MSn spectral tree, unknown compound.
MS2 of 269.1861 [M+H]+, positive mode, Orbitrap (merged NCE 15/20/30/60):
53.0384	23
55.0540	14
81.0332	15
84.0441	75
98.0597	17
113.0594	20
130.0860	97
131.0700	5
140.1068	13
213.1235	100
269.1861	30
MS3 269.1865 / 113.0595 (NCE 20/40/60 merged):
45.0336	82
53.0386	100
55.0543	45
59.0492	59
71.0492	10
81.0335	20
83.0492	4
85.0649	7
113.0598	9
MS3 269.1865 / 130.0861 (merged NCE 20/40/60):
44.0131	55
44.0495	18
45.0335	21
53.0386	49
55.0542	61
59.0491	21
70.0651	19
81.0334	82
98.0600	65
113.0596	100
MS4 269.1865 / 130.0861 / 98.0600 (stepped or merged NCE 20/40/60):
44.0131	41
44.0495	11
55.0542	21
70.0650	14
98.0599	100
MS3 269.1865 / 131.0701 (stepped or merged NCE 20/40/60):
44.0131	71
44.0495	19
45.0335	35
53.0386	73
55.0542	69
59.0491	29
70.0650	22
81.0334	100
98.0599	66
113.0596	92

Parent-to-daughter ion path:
C14H25N2O3+, minus C8H16N2O gives C6H9O2+
C14H25N2O3+, minus C8H13NO gives C6H12NO2+, minus CH4O gives C5H8NO+
What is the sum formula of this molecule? C14H24N2O3. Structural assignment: COCC1(C(=O)NC2CC(=O)N(C(C)(C)C)C2)CC1.
